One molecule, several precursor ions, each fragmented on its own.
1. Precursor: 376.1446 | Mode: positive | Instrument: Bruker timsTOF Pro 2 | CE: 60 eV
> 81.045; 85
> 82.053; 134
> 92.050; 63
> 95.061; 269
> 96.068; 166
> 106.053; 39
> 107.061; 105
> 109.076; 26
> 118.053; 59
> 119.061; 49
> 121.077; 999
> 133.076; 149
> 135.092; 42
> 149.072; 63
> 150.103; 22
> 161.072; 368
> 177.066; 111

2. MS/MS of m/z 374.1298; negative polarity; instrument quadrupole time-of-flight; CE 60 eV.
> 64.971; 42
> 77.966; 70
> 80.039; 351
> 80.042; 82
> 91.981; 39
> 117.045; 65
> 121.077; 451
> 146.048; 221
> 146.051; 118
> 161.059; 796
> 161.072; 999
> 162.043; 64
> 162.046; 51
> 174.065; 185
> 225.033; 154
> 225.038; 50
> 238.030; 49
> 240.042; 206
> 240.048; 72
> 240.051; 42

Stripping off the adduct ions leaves 375.1373 from 376.1446 as [M+H]+; 375.1371 from 374.1298 as [M-H]-.
Q: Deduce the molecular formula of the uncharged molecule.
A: C17H21N5O3S
Q: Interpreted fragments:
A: from the [M+H]+ precursor, 161.072 C9H9N2O+; 133.076 C8H9N2+; 121.077 C7H9N2+; 96.068 C5H8N2+; 95.061 C5H7N2+
Q: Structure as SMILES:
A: Cn1c(=O)n(C)c2cc(S(=O)(=O)NCC3CCc4nccn4C3)ccc21
